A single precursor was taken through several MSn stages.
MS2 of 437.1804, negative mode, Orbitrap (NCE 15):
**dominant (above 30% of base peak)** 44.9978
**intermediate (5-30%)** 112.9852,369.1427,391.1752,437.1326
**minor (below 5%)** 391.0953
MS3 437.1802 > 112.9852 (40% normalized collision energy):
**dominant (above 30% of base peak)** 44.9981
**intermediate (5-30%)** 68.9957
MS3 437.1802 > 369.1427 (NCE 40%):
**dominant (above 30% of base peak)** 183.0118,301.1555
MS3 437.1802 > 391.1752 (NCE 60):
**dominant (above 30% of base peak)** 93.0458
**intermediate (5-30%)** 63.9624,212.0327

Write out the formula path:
C21H24F3N4O3- -(CH2O2)-> C20H22F3N4O-
- Precursor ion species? [M+HCOO]-
- MolecularFormula: C20H23F3N4O
- Structure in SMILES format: O=C(c1ccc(C(F)(F)F)cc1N1CCCC1)N1CCC(c2cn[nH]c2)CC1
